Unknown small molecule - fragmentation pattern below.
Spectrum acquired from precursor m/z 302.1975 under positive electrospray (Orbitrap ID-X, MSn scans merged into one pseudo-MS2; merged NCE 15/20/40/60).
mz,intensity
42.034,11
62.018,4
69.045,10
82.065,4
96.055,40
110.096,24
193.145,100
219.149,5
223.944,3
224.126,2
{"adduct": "[M+H]+", "neutral_mass": "301.1903", "precursor_ion": "C16H24N5O+", "fragments": "193.145 C10H17N4+, 110.096 C7H12N+, 96.055 C4H6N3+", "formula": "C16H23N5O", "rdbe": "8", "groups": "tertiary amine, pyridine, piperidine", "smiles": "Cc1cccnc1OCC1CCN(Cc2nncn2C)CC1", "name": "3-methyl-2-({1-[(4-methyl-4H-1,2,4-triazol-3-yl)methyl]piperidin-4-yl}methoxy)pyridine"}
